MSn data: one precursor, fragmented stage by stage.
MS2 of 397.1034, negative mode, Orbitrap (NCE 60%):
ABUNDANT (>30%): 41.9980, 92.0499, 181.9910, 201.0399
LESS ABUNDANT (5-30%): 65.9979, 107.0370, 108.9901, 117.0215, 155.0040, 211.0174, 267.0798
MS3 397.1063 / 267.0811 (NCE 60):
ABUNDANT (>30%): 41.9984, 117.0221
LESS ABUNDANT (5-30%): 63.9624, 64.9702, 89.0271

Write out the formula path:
C15H20F3N2O5S-, minus C3H5F3O2 gives C12H15N2O3S-
ADDUCT	[M+HCOO]-
FORMULA	C14H19F3N2O3S
SMILES	CCCCN(C)S(=O)(=O)c1ccc(NC(=O)CC(F)(F)F)cc1
